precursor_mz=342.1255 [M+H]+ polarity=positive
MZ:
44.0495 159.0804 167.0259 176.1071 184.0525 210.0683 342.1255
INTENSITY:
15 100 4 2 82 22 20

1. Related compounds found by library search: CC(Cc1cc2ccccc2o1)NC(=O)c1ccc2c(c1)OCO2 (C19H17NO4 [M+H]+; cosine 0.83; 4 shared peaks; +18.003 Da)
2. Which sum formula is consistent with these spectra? C20H20ClNO2
3. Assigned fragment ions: 210.0683 C11H13ClNO+, 184.0525 C9H11ClNO+, 167.0259 C9H8ClO+, 159.0804 C11H11O+, 44.0495 C2H6N+
4. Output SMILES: CC(Cc1cc2ccccc2o1)NC(=O)CCc1cccc(Cl)c1
5. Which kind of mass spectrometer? Orbitrap ID-X
6. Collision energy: 15% (normalized)
